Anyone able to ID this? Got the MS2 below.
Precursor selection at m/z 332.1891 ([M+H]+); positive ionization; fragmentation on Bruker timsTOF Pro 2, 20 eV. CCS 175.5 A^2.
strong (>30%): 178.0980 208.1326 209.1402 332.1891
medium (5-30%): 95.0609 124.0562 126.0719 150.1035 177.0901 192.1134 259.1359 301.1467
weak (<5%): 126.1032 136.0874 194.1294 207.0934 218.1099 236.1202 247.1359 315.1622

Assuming [M+H]+, what neutral mass results? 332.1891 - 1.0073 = 331.1818 Da.
10 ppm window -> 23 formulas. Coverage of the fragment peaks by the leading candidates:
C14H23F2N5O2 -0.5 ppm, 78%
C17H22FN5O +3.0 ppm, 96%
C14H26FN5OS -7.2 ppm, 78%
Looks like C17H22FN5O is the answer: fragments fit, +3.0 ppm, RDBE 9.
My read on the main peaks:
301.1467 C16H18FN4O+, loss of methylamine (CH5N)
259.1359 C14H16FN4+, loss of C3H7NO
209.1402 C10H17N4O+, loss of C7H6FN
208.1326 C10H16N4O+, loss of C7H7FN
192.1134 C10H14N3O+, loss of C7H9FN2
178.0980 C9H12N3O+, loss of C8H11FN2
177.0901 C9H11N3O+, loss of C8H12FN2
124.0562 C7H7FN+, loss of C10H16N4O
95.0609 C5H7N2+, loss of C12H16FN3O
Product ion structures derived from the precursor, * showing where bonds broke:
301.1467 *C(=O)CCC(NC(C)c1cncc(F)c1)C(*)c1ccnn1C
259.1359 *CC(NC(C)c1cncc(F)c1)C(*)c1ccnn1C
209.1402 *NC1CCC(=O)N(C)C1c1ccnn1C
208.1326 *NC1CCC(=O)N(C)C1c1ccnn1C
Output: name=(5R,6R)-5-{[1-(5-fluoropyridin-3-yl)ethyl]amino}-1-methyl-6-(1-methyl-1H-pyrazol-5-yl)piperidin-2-one; formula=C17H22FN5O; smiles=CC(NC1CCC(=O)N(C)C1c1ccnn1C)c1cncc(F)c1
